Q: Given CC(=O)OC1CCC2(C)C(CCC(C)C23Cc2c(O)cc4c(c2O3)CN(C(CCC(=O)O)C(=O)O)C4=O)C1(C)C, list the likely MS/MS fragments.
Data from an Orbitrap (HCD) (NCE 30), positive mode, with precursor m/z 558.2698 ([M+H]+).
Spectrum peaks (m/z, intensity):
191.1796 / 1000 = C14H23+; 452.2441 / 760 = C27H34NO5+; 189.1640 / 725 = C14H21+; 262.0714 / 621 = C13H12NO5+; 308.0771 / 463 = C14H14NO7+; 290.0665 / 346 = C14H12NO6+; 498.2487 / 195 = C28H36NO7+; 346.0929 / 184 = C17H16NO7+; 406.2385 / 151 = C26H32NO3+; 480.2394 / 127 = C28H34NO6+; 190.1718 / 108 = C14H22+; 360.1078 / 101 = C18H18NO7+; 302.1027 / 71 = C16H16NO5+; 328.0820 / 63 = C17H14NO6+; 434.2332 / 63 = C27H32NO4+; 300.0872 / 62 = C16H14NO5+; 466.2580 / 54 = C28H36NO5+; 264.0873 / 50 = C13H14NO5+
